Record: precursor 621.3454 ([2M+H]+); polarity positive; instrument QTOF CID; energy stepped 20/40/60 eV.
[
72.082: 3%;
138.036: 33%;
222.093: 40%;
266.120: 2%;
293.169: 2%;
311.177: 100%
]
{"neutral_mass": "310.1693", "formula": "C16H23FN2O3", "fragments": "311.177 C16H24FN2O3+; 222.093 C12H13FNO2+; 72.082 C4H10N+", "smiles": "CCN(CCO)C(=O)c1ccc(NC(=O)CC(C)C)c(F)c1"}
